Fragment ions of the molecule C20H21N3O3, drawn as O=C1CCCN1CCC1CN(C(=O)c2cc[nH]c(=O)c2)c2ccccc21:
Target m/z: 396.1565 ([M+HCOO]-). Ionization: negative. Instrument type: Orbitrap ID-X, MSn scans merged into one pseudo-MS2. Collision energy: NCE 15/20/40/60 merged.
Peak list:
84.045(9) (C4H6NO-);
93.022(29) (C5H3NO-);
94.030(9) (C5H4NO-);
116.051(6) (C8H6N-);
237.067(11) (C14H9N2O2-);
350.151(100) (C20H20N3O3-)
